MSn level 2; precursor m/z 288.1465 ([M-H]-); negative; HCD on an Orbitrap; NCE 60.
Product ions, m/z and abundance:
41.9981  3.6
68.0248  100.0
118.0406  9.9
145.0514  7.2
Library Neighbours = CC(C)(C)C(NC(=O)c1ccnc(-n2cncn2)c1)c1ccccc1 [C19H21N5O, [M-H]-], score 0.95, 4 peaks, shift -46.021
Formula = C14H19N5O2
Diagnostic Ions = 41.9981 = cyanate
Groups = amide; alcohol; pyridine
Smiles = CC(C)(O)C(C)(C)NC(=O)c1ccc(-n2cncn2)nc1
